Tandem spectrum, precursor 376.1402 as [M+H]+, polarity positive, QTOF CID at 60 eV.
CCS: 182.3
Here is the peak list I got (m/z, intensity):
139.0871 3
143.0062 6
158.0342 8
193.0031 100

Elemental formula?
C17H21ClF3N3O
What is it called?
1-(1-{[4-chloro-3-(trifluoromethyl)phenyl]methyl}piperidin-4-yl)-1,3-diazinan-2-one
Output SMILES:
O=C1NCCCN1C1CCN(Cc2ccc(Cl)c(C(F)(F)F)c2)CC1
